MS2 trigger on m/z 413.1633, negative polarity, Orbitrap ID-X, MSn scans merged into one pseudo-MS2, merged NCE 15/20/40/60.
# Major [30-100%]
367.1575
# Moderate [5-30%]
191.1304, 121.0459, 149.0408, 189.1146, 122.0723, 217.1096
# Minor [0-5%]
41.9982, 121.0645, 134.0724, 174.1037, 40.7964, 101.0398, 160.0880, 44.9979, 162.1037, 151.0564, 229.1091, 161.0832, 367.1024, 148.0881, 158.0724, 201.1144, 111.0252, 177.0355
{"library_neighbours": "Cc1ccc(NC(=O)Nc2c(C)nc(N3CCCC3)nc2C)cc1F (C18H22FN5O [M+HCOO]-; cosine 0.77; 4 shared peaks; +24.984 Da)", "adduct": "[M+HCOO]-", "formula": "C20H21FN4O2", "fragments": "367.1575 C20H20FN4O2-; 191.1304 C10H15N4-; 121.0459 C8H6F-", "smiles": "c1(C2CCCN(C(=O)c3oc4ccc(F)cc4c3C)C2)n[nH]c(C2CC2)n1"}
